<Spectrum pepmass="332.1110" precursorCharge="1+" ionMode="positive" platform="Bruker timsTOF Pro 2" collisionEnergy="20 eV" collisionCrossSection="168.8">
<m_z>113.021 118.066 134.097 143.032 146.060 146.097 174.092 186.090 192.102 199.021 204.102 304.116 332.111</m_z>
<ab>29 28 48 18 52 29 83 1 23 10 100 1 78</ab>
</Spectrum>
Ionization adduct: [M+H]+
Molecular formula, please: C15H16F3NO4
Translate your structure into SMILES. O=C(COCC(F)(F)F)OCC(=O)N1CCCc2ccccc21
